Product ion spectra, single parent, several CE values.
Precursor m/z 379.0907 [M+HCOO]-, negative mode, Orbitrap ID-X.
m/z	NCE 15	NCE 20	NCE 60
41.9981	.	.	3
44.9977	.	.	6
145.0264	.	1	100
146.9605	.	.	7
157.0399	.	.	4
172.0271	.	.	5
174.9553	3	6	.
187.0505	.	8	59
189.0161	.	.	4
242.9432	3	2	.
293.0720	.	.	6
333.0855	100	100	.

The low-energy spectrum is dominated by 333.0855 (C17H12F3N2O2-), the high-energy spectrum by 145.0264 (C7H4F3-).
fragments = 333.0855 C17H12F3N2O2-, 187.0505 C10H7N2O2-, 145.0264 C7H4F3-
formula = C17H13F3N2O2
smiles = CN1C(=O)Cc2cc(NC(=O)c3ccccc3C(F)(F)F)ccc21
